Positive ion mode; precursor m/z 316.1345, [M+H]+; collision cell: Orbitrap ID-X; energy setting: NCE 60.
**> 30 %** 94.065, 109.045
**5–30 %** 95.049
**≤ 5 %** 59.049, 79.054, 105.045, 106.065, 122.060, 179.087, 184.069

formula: C18H18FNO3
smiles: O=C(Cc1ccc(F)cc1)Nc1cccc(C2OCCCO2)c1
